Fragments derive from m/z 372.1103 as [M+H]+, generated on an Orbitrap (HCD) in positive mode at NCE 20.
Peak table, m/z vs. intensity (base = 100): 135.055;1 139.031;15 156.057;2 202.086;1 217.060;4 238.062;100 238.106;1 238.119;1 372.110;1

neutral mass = 371.1037
precursor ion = C19H19ClN3O3+
fragments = 238.062 C12H13ClNO2+; 217.060 C11H9N2O3+; 139.031 C8H8Cl+
formula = C19H18ClN3O3
rdbe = 12
class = Benzisoxazoles
groups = amide; benzene ring; aryl chloride
smiles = O=C(CCC(=O)Nc1noc2ccccc12)NCCc1ccc(Cl)cc1
name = N-(1,2-BENZOXAZOL-3-YL)-N'-[2-(4-CHLOROPHENYL)ETHYL]BUTANEDIAMIDE
